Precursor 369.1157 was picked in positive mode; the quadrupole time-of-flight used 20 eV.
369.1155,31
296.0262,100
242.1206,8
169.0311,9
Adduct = [M+H]+
Candidate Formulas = C16H21ClN4O2S (+2.8 ppm), C15H10F2N10 (+7.1 ppm), C14H20F3N2O4P (-7.8 ppm), C16H24ClF2O3P (-9.6 ppm); 127 CHNOPSFCl formulas within 10 ppm
Formula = C16H21ClN4O2S
Fragments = 296.0262 C12H11ClN3O2S+
Rdbe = 8
Smiles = CCN(CC)C(=O)CSc1nnc(COc2ccccc2Cl)n1C
